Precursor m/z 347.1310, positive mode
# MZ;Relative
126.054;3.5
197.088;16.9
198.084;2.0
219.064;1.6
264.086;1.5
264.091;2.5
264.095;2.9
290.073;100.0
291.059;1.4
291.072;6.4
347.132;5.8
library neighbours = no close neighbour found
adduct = [M+Na]+
formula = C12H19F3N4O3
smiles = CN(C)C(=O)CN(CC(=O)NC(=O)NC1CC1)CC(F)(F)F
instrument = Bruker timsTOF Pro 2
collision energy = 20/40/60 eV combined
ccs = 177.8
